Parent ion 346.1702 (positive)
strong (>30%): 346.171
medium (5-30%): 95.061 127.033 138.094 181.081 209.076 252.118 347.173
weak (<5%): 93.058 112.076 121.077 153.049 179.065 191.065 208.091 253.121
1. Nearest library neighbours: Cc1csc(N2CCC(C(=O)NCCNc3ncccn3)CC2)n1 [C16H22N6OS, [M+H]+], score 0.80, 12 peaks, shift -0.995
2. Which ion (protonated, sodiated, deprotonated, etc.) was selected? [M+H]+
3. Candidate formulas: C17H23N5OS (+1.7 ppm), C12H29FN3O3PS (-6.4 ppm), C19H21F2N3O (-6.8 ppm), C10H24FN5O7 (-8.8 ppm); 45 CHNOPSFCl formulas within 10 ppm
4. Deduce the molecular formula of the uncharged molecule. C17H23N5OS
5. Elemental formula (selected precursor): C17H24N5OS+
6. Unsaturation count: 9
7. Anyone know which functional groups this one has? amide, pyridine, piperidine, thiazole
8. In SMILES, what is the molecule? Cc1csc(N2CCC(C(=O)NCCNc3ccncc3)CC2)n1
9. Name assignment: 1-(4-methyl-1,3-thiazol-2-yl)-N-{2-[(pyridin-4-yl)amino]ethyl}piperidine-4-carboxamide
10. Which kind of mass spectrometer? Bruker timsTOF Pro 2
11. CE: stepped 20/40/60 eV
12. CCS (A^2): 177.6
